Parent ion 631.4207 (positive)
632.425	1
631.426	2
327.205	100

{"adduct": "[2M+Na]+", "formula": "C18H28N2O2", "fragments": "327.205 C18H28N2NaO2+", "instrument": "Bruker timsTOF Pro 2", "collision_energy": "20 eV", "ccs": "246.1"}
